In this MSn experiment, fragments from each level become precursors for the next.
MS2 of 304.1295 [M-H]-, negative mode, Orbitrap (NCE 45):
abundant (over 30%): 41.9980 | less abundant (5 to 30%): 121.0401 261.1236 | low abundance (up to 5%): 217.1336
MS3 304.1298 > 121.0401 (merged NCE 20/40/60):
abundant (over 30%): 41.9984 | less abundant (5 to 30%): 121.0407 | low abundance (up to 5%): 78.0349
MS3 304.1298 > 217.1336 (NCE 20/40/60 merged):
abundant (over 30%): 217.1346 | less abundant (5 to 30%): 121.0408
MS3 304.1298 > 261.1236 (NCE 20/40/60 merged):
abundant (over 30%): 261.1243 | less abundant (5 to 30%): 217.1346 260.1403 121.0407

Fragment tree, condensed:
C15H18N3O4- -(C9H13NO3)-> C6H5N2O-
C15H18N3O4- -(C2HNO3)-> C13H17N2O-
C15H18N3O4- -(CHNO)-> C14H17N2O3-
{"formula": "C15H19N3O4", "smiles": "c1cc(C(N)=O)cnc1C(=O)N1CCC(CCC(=O)O)CC1"}
